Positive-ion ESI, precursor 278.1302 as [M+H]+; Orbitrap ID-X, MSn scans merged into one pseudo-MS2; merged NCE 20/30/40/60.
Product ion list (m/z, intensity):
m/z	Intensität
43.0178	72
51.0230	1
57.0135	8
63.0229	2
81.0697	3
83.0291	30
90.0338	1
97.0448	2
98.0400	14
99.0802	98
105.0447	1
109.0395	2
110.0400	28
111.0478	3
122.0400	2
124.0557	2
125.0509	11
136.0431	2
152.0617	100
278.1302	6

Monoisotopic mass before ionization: 277.1227
The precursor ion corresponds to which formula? C14H17FN3O2+
Assigned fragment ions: 152.0617 C7H7FN3+; 99.0802 C6H11O+; 43.0178 C2H3O+
Formula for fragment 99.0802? C6H11O+
Q: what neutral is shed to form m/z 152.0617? C7H10O2
Predicted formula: C14H16FN3O2
Q: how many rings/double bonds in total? 8
functional_groups: amide, benzene ring, pyrazole, aryl fluoride
Propose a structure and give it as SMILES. CC1CC(C)C(C(=O)Nc2n[nH]c3cc(F)ccc23)O1
